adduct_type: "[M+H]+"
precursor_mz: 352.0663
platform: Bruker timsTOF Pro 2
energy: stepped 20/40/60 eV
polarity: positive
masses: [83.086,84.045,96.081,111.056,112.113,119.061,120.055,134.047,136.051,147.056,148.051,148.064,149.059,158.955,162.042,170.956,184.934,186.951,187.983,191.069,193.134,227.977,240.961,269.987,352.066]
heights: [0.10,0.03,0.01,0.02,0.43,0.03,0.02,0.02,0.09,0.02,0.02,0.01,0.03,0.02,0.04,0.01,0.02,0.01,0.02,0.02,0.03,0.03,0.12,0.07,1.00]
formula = C15H18BrN3O2
smiles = Brc1ccc(-c2noc(C3CN(C4CCCCC4)C3)n2)o1
